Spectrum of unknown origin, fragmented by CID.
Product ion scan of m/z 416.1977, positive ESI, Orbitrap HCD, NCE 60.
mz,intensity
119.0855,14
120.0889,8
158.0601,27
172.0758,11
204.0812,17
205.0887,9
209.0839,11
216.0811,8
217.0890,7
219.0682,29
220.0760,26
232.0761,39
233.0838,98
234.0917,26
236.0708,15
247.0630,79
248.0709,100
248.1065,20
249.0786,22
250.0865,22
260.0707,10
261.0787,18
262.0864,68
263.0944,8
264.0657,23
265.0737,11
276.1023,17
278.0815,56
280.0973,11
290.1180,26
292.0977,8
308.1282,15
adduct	[M+H]+
neutral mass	415.1896
formula	C25H25N3O3
rdbe	15
groups	phenol; methoxy; aniline nitrogen; benzene ring; pyridine
smiles	c12cccnc1c(O)c(C(Nc1cc(C)ccn1)c1ccc(OC)c(OCC)c1)cc2
